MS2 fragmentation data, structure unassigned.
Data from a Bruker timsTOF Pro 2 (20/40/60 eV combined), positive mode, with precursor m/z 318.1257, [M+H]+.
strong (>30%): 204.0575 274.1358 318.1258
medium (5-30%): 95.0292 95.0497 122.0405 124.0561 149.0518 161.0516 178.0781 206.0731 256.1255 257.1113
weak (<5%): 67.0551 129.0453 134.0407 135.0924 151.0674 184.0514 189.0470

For [M+H]+ the neutral molecule weighs 318.1257 - 1.0073 = 317.1184.
Within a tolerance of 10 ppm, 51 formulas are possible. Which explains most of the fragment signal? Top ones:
C10H24ClN3O4S +2.6 ppm, 78%
C16H16FN3O3 +2.7 ppm, 95%
C9H13F2N9O2 +7.6 ppm, 92%
Fragment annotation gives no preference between C16H16FN3O3 and C9H13F2N9O2; C16H16FN3O3 is the formula (+2.7 ppm, RDBE 10).
With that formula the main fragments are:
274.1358 C15H17FN3O+, loss of carbon dioxide (CO2)
206.0731 C10H9FN3O+, loss of C6H8O2
204.0575 C10H7FN3O+, loss of C6H10O2
178.0781 C9H9FN3+, loss of C7H8O3
95.0497 C6H7O+, loss of C10H10FN3O2
We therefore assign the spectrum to O=C(O)C1(C(=O)Nc2cnn(-c3ccccc3F)c2)CCCC1, a compound of formula C16H16FN3O3.
